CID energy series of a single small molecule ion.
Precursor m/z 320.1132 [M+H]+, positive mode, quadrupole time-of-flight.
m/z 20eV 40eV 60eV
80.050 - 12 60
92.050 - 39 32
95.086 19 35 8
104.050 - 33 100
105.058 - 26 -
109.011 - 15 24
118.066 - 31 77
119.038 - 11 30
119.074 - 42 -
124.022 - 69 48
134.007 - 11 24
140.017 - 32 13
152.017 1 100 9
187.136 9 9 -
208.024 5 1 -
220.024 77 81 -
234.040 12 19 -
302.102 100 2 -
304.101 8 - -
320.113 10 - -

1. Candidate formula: C14H19F2NO3S
2. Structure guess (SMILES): O=S(=O)(c1ccccc1NCC(O)C1CCCC1)C(F)F
